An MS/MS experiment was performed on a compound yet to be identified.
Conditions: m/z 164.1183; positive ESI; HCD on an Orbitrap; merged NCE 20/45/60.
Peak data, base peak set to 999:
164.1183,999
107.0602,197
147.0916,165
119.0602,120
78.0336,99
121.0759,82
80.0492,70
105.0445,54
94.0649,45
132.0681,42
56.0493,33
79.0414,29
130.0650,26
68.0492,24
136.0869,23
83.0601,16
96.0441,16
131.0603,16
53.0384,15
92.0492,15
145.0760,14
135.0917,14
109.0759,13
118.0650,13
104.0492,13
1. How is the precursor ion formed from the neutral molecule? [M+H]+
2. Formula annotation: C9H13N3
3. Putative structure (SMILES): NC1CCN(c2cccnc2)C1
